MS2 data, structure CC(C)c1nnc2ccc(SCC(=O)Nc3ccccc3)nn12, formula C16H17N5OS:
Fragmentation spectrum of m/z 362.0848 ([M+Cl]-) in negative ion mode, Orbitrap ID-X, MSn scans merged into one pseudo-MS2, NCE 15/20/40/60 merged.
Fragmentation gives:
Dominant [> 30 %]: 161.083 [C8H9N4-]; 193.055 [C8H9N4S-]; 207.071 [C9H11N4S-]; 252.125; 326.107 [C16H16N5OS-]
Intermediate [5–30 %]: 57.976 [CNS-]; 78.022; 89.015; 91.030; 121.994; 145.052 [C7H5N4-]; 146.060 [C7H6N4-]; 176.094; 180.057; 181.064; 191.040 [C8H7N4S-]; 362.084
Minor [≤ 5 %]: 50.003; 95.991; 134.072
